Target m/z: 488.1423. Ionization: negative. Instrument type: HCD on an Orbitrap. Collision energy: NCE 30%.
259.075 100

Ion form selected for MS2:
[M+Cl]-
State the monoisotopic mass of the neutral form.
453.1722
What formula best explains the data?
C24H27N3O4S
Elucidated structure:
O=C(NCCN1CCS(=O)(=O)CC1)C1CC(=O)N(c2ccc3c(c2)Cc2ccccc2-3)C1
